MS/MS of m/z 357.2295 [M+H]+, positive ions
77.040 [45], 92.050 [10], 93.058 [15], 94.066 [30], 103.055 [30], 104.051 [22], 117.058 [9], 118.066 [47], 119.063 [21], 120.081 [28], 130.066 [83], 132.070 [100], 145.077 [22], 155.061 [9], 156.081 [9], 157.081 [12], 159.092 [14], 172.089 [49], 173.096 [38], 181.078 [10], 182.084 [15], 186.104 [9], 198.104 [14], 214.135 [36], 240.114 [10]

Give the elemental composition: C20H28N4O2
Substructure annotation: alcohol; urea; benzene ring; pyrazole
Please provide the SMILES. CCCC(C)(CO)NC(=O)Nc1c(C)c(C2CC2)nn1-c1ccccc1
Instrument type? Bruker timsTOF Pro 2
Energy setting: 60 eV
Collision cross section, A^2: 189.9
